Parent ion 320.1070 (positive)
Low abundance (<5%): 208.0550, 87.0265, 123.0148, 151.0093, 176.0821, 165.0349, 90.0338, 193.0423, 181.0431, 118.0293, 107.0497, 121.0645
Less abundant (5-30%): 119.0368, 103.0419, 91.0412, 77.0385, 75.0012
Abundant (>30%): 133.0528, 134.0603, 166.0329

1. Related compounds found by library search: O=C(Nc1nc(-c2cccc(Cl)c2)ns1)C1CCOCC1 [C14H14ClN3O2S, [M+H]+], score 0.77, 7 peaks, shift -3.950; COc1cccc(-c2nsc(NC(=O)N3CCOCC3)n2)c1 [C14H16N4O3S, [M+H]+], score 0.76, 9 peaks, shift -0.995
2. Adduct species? [M+H]+
3. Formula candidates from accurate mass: C15H17N3O3S (+2.1 ppm), C15H20ClF2NS (+7.6 ppm), C9H22ClN3O5S (+8.9 ppm); 60 CHNOPSFCl formulas within 10 ppm
4. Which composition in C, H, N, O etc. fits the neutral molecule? C15H17N3O3S
5. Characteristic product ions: 77.0385 = phenyl
6. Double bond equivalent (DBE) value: 9
7. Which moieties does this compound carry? amide; methoxy; benzene ring
8. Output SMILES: COc1ccc(-c2nsc(NC(=O)COCC3CC3)n2)cc1
9. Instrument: Bruker timsTOF Pro 2
10. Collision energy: 60 eV
11. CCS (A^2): 177.8
